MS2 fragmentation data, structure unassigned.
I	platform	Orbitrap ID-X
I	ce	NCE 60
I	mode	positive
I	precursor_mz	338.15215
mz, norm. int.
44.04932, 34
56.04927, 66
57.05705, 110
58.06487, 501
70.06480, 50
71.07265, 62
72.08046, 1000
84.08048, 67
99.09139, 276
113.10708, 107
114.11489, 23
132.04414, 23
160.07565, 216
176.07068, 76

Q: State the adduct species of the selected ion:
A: [M+H]+
Q: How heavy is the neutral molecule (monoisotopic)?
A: 337.1460
Q: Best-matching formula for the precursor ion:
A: C16H24N3O3S+
Q: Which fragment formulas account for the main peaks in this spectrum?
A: 160.07565 C10H10NO+; 113.10708 C6H13N2+; 99.09139 C5H11N2+; 84.08048 C5H10N+; 72.08046 C4H10N+; 58.06487 C3H8N+; 57.05705 C3H7N+; 56.04927 C3H6N+
Q: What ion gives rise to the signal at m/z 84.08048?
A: C5H10N+
Q: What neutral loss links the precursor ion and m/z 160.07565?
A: C6H14N2O2S
Q: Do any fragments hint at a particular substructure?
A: 70.06480 = pyrrolinium (proline/pyrrolidine immonium)
Q: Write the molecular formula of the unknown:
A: C16H23N3O3S
Q: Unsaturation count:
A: 7
Q: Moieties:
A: lactam; tertiary amine; sulfonamide; benzene ring; piperazine
Q: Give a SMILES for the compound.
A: CCN1CCN(S(=O)(=O)c2ccc(N3CCCC3=O)cc2)CC1
Q: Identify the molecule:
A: 1-{4-[(4-ethyl-1-piperazinyl)sulfonyl]phenyl}-2-pyrrolidinone
